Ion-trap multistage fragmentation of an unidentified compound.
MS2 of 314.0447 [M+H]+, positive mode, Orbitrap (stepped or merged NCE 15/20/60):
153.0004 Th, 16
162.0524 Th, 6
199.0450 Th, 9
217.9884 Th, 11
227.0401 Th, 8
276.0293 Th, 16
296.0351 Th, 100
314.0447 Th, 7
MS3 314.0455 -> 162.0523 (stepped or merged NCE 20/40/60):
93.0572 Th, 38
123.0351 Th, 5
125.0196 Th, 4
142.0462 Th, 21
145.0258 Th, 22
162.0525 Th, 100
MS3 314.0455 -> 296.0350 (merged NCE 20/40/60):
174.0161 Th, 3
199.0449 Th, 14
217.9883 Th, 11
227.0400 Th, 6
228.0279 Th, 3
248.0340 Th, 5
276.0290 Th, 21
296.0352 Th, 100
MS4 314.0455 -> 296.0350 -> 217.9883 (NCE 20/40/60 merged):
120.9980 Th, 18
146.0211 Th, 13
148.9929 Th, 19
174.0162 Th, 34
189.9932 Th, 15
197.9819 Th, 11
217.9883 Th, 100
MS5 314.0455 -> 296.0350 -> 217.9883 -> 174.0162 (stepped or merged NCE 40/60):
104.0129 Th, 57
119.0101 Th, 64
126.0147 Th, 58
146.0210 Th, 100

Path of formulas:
C14H11F3NO2S+ -(C7H4O2S)-> C7H7F3N+
C14H11F3NO2S+ -(H2O)-> C14H9F3NOS+
Q: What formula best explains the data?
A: C14H10F3NO2S
Q: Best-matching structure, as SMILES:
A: Nc1cc(C(F)(F)F)ccc1Sc1ccccc1C(=O)O
